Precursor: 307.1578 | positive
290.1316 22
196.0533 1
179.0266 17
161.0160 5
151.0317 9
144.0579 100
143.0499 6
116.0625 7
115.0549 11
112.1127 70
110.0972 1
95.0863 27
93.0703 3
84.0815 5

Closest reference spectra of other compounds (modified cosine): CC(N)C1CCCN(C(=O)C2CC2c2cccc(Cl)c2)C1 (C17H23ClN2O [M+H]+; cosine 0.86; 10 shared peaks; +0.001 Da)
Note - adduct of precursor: [M+H]+
Formulas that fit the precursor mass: C12H20F2N4O3 (+0.6 ppm), C17H23ClN2O (+2.1 ppm), C16H28Cl2O (-3.9 ppm), C14H23FO6 (+8.7 ppm); 28 CHNOPSFCl formulas within 10 ppm
Give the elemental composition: C17H23ClN2O
Formula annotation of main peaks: 290.1316 C17H21ClNO+, 179.0266 C10H8ClO+, 151.0317 C9H8Cl+, 143.0499 C10H7O+, 116.0625 C9H8+, 115.0549 C9H7+, 112.1127 C7H14N+, 95.0863 C7H11+
Substructures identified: amide, primary amine, benzene ring, piperidine, aryl chloride
Structural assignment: C1(C(=O)N2CCCCC2C(C)N)CC1c1cccc(Cl)c1
Compound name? 1-{1-[2-(3-chlorophenyl)cyclopropanecarbonyl]piperidin-2-yl}ethan-1-amine
Which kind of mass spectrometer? Bruker timsTOF Pro 2
CE: 40 eV
CCS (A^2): 182.7
